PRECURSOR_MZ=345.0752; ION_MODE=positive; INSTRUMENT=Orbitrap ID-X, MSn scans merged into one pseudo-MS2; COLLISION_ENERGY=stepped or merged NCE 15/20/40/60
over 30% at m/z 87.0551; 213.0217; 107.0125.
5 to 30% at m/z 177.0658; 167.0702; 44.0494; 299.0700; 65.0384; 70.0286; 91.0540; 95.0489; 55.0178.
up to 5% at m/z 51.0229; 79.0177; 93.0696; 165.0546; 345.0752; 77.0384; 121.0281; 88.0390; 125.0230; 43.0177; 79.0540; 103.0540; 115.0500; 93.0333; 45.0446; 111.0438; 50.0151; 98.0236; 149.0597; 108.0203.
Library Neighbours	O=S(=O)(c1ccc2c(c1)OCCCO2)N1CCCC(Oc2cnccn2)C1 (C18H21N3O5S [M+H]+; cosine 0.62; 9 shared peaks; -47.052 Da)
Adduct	[M+H]+
Formula	C13H16N2O7S
Fragments	299.0700 C12H15N2O5S+; 213.0217 C9H9O4S+; 107.0125 C6H3O2+; 87.0551 C3H7N2O+; 44.0494 C2H6N+
Smiles	NC(=O)CC(NS(=O)(=O)c1ccc2c(c1)OCCCO2)C(=O)O
